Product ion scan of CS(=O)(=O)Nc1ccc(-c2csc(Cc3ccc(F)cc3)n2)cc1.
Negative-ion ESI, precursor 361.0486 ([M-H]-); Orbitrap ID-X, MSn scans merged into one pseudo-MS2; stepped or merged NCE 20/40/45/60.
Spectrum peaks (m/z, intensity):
361.0486 100 C17H14FN2O2S2-
283.0707 61 C16H12FN2S-
282.0628 27 C16H11FN2S-
173.0177 69 C9H5N2S-
172.0100 13 C9H4N2S-
148.0226 56
147.0149 40
141.0459 89
139.0303 10
90.0350 30 C6H4N-
76.9697 17 CHO2S-
57.9756 17
